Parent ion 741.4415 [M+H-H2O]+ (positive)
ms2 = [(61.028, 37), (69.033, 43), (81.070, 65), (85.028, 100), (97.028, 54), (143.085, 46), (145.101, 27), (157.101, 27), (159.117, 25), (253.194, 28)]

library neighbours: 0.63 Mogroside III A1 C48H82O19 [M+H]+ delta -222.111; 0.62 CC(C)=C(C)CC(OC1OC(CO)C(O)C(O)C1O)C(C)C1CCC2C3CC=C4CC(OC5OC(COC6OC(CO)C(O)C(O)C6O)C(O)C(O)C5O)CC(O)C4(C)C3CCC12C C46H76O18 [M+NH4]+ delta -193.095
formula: C39H66O14
fragments: 253.194 C19H25+; 157.101 C12H13+; 143.085 C11H11+; 97.028 C5H5O2+; 85.028 C4H5O2+; 81.070 C6H9+; 69.033 C4H5O+; 61.028 C2H5O2+
rdbe: 7
class: Lipids and lipid-like molecules > Steroids and steroid derivatives
np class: Terpenoids; Steroids
name: Anemarrhenasaponin I
smiles: CC(C)CCC1(O)OC2C(O)C3C4CCC5CC(OC6OC(CO)C(O)C(O)C6OC6OC(CO)C(O)C(O)C6O)CCC5(C)C4CCC3(C)C2C1C
instrument: Orbitrap ID-X
collision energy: NCE 60
